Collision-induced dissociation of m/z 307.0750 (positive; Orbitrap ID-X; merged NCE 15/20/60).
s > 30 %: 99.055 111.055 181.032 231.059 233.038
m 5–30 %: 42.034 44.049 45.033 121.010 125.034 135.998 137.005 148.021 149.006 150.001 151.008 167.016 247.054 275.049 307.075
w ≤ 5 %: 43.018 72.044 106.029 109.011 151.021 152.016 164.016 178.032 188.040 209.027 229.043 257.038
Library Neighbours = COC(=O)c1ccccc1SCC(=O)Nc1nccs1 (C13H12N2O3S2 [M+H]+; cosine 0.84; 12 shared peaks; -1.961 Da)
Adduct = [M+H]+
Neutral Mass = 306.0674
Formula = C14H14N2O4S
Smiles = COC(=O)c1ccccc1SCC(=O)Nc1cc(C)on1
